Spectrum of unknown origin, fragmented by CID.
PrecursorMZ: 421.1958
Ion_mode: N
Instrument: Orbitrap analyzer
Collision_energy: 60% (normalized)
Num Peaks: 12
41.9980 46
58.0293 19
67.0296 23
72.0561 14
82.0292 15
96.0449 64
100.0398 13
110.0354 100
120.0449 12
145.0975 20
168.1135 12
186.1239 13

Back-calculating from [M-H]-, 421.1958 + 1.0073 yields a neutral mass of 422.2031 Da.
A 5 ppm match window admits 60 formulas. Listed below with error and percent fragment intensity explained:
C17H26N8O5 +1.1 ppm, 100%
C15H28F2N8O2S +1.6 ppm, 100%
C14H27FN8O6 -1.6 ppm, 100%
C15H31N6O6P -2.8 ppm, 100%
C16H31ClN6O5 -3.2 ppm, 100%
Equal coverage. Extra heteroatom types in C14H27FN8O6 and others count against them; C17H26N8O5 stands (+1.1 ppm, RDBE 9).
With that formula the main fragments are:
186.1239 C8H16N3O2-, loss of C9H9N5O3
110.0354 C4H4N3O-, loss of C13H21N5O4
100.0398 C4H6NO2-, loss of C13H19N7O3
96.0449 C5H6NO-, loss of C12H19N7O4
82.0292 C4H4NO-, loss of C13H21N7O4
72.0561 C2H6N3-, loss of C15H19N5O5
67.0296 C3H3N2-, loss of C14H22N6O5
58.0293 C2H4NO-, loss of C15H21N7O4
41.9980 CNO-, loss of C16H25N7O4; cyanate
Suggested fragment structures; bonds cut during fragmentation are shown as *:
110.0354 *n1ccc(N)nc1=O
72.0561 *N(C)C(=N)N
67.0296 *CN(C)C(*)=N
58.0293 *CC(=O)N*
Structural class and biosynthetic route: Carbohydrates / Nucleosides / Pyrimidine nucleos(t)ides
Pretty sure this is Blasticidin S, C17H26N8O5, SMILES CN(CCC(N)CC(=O)NC1C=CC(n2ccc(N)nc2=O)OC1C(=O)O)C(=N)N.
Stereochemistry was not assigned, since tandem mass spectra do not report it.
